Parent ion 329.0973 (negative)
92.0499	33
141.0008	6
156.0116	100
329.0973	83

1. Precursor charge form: [M-H]-
2. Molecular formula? C17H18N2O3S
3. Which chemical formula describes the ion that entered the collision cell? C17H17N2O3S-
4. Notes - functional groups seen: lactam; sulfonamide; benzene ring
5. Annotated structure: O=C1CC(CNS(=O)(=O)c2ccccc2)CN1c1ccccc1
6. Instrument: Orbitrap ID-X
7. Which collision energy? stepped or merged NCE 20/45/60
